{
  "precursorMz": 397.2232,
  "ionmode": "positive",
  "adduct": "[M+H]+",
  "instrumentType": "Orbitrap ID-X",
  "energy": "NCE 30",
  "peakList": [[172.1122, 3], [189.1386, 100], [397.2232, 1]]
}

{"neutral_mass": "396.2161", "formula": "C22H28N4O3", "fragments": "189.1386 C12H17N2+; 172.1122 C12H14N+", "smiles": "CC(C(=O)N1CCN(C(=O)c2ccco2)CC1)N1CC(N)C(c2ccccc2)C1"}
